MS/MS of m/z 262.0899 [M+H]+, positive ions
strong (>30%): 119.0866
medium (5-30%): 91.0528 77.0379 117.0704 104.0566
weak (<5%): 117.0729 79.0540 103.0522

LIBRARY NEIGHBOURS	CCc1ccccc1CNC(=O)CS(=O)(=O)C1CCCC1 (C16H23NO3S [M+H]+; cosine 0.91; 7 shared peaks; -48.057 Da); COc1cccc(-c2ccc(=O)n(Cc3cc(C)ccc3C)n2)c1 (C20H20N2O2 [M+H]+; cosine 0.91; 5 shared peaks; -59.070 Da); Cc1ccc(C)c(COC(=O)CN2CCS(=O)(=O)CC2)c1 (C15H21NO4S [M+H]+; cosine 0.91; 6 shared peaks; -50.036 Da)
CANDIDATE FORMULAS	C14H15NO2S (+1.0 ppm), C7H15N7S2 (-1.6 ppm), C11H16FNO3S (-3.3 ppm), C11H14ClF2N3 (-6.9 ppm), C8H17F2NO4S (-7.7 ppm); 20 CHNOPSFCl formulas within 10 ppm
FORMULA	C14H15NO2S
FRAGMENTS	119.0866 C9H11+, 91.0528 C7H7+, 77.0379 C6H5+
DIAGNOSTIC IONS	91.0528 = benzyl/tropylium, 77.0379 = phenyl
SMILES	O=S(=O)(Cc1cc(C)ccc1C)c1ccccn1
INSTRUMENT	Bruker timsTOF Pro 2
COLLISION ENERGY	40 eV
CCS	154.1
